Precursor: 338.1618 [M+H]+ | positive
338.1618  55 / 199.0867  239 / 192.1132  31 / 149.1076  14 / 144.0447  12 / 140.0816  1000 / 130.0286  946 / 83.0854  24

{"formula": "C18H19N5O2", "smiles": "CN(C)c1ccc(OC2CCN(C(=O)c3cccc(C#N)c3)C2)nn1", "instrument": "Orbitrap ID-X", "collision_energy": "NCE 30%"}
